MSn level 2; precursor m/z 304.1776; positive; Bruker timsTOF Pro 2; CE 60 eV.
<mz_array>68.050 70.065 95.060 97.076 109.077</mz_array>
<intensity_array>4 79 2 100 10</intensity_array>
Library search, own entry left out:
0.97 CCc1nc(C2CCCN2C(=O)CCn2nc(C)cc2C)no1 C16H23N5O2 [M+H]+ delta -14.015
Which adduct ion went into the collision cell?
[M+H]+
Candidate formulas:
C12H22FN5O3 (-1.1 ppm), C15H21N5O2 (+2.6 ppm), C9H23F2N5O4 (-4.9 ppm); 14 CHNOPSFCl formulas within 10 ppm
Deduce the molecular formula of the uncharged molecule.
C15H21N5O2
For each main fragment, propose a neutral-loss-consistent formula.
109.077 C6H9N2+; 97.076 C5H9N2+; 70.065 C4H8N+; 68.050 C4H6N+
Diagnostic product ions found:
70.065 = pyrrolinium (proline/pyrrolidine immonium)
Equivalents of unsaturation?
8
Which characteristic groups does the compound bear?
amide; pyrrolidine; pyrazole
Tentative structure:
Cc1cc(C)n(CCC(=O)N2CCCC2c2noc(C)n2)n1
Which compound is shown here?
3-(3,5-dimethyl-1H-pyrazol-1-yl)-1-[2-(5-methyl-1,2,4-oxadiazol-3-yl)pyrrolidin-1-yl]propan-1-one
